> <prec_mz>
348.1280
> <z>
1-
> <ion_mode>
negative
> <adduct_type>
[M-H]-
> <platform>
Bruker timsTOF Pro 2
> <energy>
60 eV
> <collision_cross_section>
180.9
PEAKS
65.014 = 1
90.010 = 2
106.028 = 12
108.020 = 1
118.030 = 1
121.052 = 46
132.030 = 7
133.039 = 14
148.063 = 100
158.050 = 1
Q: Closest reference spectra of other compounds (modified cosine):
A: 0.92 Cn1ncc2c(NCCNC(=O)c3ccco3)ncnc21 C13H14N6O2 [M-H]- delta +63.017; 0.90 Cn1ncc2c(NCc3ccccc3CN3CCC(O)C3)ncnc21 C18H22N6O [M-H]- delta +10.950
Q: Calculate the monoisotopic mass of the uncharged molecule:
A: 349.1350
Q: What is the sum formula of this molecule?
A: C16H17F2N5O2
Q: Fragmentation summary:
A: 148.063 C6H6N5-, 132.030 C5H2N5-, 121.052 C5H5N4-
Q: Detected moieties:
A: benzene ring, pyrazole, pyrimidine
Q: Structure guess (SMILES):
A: CCOc1cccc(CNc2ncnc3c2cnn3C)c1OC(F)F
